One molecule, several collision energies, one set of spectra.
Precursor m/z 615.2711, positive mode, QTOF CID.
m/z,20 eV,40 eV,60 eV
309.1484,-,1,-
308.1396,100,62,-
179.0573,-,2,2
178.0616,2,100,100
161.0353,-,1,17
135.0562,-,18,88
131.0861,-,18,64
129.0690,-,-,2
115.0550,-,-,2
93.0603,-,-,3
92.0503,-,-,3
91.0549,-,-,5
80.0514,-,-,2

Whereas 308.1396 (C18H18N3O2+) is the most intense fragment under gentle conditions, 178.0616 (C8H8N3O2+) prevails under harsh ones.
adduct	[2M+H]+
fragments	308.1396 C18H18N3O2+; 178.0616 C8H8N3O2+; 161.0353 C8H5N2O2+; 135.0562 C7H7N2O+; 131.0861 C10H11+
formula	C18H17N3O2
smiles	CC1(NC(=O)c2ccc3[nH]c(=O)[nH]c3c2)Cc2ccccc2C1
name	N-(2-methyl-2,3-dihydro-1H-inden-2-yl)-2-oxo-2,3-dihydro-1H-1,3-benzodiazole-5-carboxamide
